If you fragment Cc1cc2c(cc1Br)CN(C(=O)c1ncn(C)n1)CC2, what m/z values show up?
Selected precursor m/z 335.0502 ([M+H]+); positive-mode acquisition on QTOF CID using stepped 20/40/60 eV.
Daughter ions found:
Intense, 30-100%	79.0425; 110.0353 [C4H4N3O+]; 130.0782 [C10H10+]; 335.0508 [C14H16BrN4O+]
Moderate, 5-30%	83.0249; 115.0550 [C9H7+]; 129.0703 [C10H9+]
Collision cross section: 169.9
